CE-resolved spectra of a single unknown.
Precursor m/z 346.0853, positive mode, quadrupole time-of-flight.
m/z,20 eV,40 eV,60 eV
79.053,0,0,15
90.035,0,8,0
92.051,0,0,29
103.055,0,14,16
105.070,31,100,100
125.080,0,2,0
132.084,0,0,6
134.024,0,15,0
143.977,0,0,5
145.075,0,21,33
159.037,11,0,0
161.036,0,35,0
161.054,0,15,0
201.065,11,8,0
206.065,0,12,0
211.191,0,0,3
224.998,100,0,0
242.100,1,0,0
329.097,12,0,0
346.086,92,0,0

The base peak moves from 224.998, C8H5N2O4S+, at the lowest energy to 105.070, C8H9+, at the highest.
What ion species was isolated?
[M+H]+
Which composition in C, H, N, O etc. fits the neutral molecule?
C16H15N3O4S
SMILES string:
Cc1cccc(CNS(=O)(=O)c2ccc3[nH]c(=O)[nH]c(=O)c3c2)c1
